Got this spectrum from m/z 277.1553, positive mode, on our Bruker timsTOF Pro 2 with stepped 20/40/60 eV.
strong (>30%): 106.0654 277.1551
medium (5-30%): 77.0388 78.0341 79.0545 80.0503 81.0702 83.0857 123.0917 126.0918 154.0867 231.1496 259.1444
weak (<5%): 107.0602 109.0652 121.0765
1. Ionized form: [M+H]+
2. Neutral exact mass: 276.1474
3. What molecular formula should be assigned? C15H20N2O3
4. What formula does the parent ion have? C15H21N2O3+
5. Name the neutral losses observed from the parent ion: H2O (water) to 259.1444, CH2O2 (formic acid (or H2O + CO)) to 231.1496
6. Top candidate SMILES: CC(NC(=O)C1CCC(C(=O)O)CC1)c1cccnc1
7. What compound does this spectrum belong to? (1r,4r)-4-{[1-(pyridin-3-yl)ethyl]carbamoyl}cyclohexane-1-carboxylic acid
